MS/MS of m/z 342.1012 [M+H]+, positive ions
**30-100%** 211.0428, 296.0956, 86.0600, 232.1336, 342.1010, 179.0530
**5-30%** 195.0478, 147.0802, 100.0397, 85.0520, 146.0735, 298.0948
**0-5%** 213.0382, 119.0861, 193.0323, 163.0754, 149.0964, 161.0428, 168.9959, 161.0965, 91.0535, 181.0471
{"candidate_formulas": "C15H19NO6S (+1.8 ppm), C12H18ClF2N3O4 (-4.3 ppm), C16H20FNO2S2 (+5.8 ppm), C9H19ClF3N3O5 (-7.7 ppm), C19H11N5O2 (+7.8 ppm); 79 CHNOPSFCl formulas within 10 ppm", "formula": "C15H19NO6S", "smiles": "CC1(C)Cc2cccc(S(=O)(=O)N3CCOC(C(=O)O)C3)c2O1", "instrument": "Bruker timsTOF Pro 2", "collision_energy": "20 eV", "ccs": "168.4"}
